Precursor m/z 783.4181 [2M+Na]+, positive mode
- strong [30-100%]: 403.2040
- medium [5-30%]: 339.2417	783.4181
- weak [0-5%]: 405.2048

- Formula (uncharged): C20H32N2O3S
- Formula, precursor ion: C40H64N4NaO6S2+
- Instrument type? Bruker timsTOF Pro 2
- Energy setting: stepped 20/40/60 eV
- CCS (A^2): 276.3
